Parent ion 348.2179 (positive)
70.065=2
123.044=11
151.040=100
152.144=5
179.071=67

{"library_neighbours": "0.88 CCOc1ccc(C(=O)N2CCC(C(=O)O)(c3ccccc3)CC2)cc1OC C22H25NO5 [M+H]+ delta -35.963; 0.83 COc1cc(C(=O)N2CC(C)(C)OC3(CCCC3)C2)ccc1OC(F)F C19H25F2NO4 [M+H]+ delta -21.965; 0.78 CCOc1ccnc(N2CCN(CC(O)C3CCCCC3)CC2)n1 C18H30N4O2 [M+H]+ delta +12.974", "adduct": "[M+H]+", "neutral_mass": "347.2097", "formula": "C20H29NO4", "precursor_ion": "C20H30NO4+", "fragments": "179.071 C10H11O3+; 152.144 C10H18N+; 151.040 C8H7O3+; 123.044 C7H7O2+", "smiles": "C1CCC(C2CCCCC2O)N1C(=O)c1ccc(OCC)c(OC)c1", "instrument": "Bruker timsTOF Pro 2", "collision_energy": "40 eV", "ccs": "190.0"}
